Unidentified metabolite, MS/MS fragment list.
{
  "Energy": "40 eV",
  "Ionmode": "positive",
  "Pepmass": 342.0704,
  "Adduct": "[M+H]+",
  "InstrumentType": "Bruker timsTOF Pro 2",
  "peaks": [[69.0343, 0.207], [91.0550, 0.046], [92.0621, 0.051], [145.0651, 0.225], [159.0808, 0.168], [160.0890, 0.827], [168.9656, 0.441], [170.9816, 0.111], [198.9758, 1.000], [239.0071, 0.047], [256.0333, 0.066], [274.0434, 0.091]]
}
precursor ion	C15H21BrNO3+
fragments	198.9758 C8H8BrO+, 168.9656 C7H6Br+, 160.0890 C11H12O+, 145.0651 C10H9O+, 69.0343 C4H5O+
formula	C15H20BrNO3
smiles	COc1ccc(Br)cc1CC(CO)CNC(=O)C1CC1
